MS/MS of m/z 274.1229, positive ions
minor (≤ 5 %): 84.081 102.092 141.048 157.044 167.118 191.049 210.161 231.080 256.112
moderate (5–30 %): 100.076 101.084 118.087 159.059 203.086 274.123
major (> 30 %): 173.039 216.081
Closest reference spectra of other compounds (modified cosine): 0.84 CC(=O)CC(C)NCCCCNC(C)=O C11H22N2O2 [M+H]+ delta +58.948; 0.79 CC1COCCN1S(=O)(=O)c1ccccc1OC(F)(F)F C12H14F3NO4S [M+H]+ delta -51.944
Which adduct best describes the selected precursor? [M+H]+
State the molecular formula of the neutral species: C11H19N3O3S
Which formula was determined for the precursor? C11H20N3O3S+
Main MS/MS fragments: 216.081 C8H14N3O2S+; 173.039 C6H9N2O2S+; 100.076 C5H10NO+
Which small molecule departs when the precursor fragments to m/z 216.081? C3H6O
Enter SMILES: CC(C)c1nc(S(=O)(=O)N(CCO)C2CC2)c[nH]1
Instrument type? Bruker timsTOF Pro 2
Energy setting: 20 eV
Collision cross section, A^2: 157.5
